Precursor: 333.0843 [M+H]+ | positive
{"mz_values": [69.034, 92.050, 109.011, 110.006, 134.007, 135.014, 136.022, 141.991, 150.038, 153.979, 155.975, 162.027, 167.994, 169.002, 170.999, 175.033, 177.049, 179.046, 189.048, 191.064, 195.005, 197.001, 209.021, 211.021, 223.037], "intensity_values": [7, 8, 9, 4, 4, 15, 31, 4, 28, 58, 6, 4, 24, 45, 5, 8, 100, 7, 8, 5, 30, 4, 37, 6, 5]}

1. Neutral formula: C15H16N4OS2
2. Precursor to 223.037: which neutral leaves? C5H6N2O
3. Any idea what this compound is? 2-cyclopropyl-5-[({2,5,6-trimethylthieno[2,3-d]pyrimidin-4-yl}sulfanyl)methyl]-1,3,4-oxadiazole
4. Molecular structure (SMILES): Cc1nc(SCc2nnc(C3CC3)o2)c2c(C)c(C)sc2n1
5. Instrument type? Bruker timsTOF Pro 2
6. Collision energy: 60 eV
7. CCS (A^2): 177.5
